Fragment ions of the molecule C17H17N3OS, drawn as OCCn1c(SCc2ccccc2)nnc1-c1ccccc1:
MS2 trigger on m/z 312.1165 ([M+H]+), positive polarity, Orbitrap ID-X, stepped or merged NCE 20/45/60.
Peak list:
+++ (over 30%) at m/z 91.054 [C7H7+] 312.117 [C17H18N3OS+].
++ (5 to 30%) at m/z 177.036 178.044 [C8H8N3S+] 104.049.
+ (up to 5%) at m/z 65.038 73.993 121.065 268.091 [C15H14N3S+].
